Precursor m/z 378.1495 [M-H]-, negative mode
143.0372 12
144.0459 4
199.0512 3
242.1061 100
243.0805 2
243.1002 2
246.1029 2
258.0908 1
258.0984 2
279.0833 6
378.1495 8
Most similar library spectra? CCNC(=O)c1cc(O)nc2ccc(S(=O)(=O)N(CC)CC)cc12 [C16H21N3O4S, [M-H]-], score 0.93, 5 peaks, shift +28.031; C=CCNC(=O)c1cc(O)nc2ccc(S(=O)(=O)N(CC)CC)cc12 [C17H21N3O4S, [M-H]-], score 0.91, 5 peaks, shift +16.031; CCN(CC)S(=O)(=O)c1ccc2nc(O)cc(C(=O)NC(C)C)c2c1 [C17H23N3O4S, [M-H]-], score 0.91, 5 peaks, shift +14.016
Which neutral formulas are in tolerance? C18H25N3O4S (+0.5 ppm), C16H27F2N3OS2 (+1.1 ppm), C11H22FN9O3S (+4.6 ppm), C18H28ClF2NOS (+5.2 ppm), C20H23F2NO4 (-7.2 ppm); 86 CHNOPSFCl formulas within 10 ppm
Anyone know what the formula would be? C18H25N3O4S
What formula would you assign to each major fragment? 242.1061 C14H14N2O2-; 144.0459 C9H6NO-
Count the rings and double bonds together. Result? 8
Structure, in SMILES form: c1(C(=O)NCC(C)C)cc(O)nc2ccc(S(=O)(=O)N(CC)CC)cc12
Instrument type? Bruker timsTOF Pro 2
Which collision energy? 40 eV
CCS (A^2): 201.7
